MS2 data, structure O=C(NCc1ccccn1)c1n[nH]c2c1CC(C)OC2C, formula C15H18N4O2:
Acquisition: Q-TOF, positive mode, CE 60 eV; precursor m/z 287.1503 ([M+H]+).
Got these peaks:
m/z	Relative intensity (%)
135.056	100
92.051	39
77.040	17
80.051	11
179.082	8
67.019	5
109.077	3
Ion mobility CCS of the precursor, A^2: 170.9
